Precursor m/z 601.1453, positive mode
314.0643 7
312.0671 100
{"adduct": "[2M+Na]+", "formula": "C15H15NO3S", "fragments": "312.0671 C15H15NNaO3S+", "instrument": "Bruker timsTOF Pro 2", "collision_energy": "40 eV", "ccs": "240.4"}
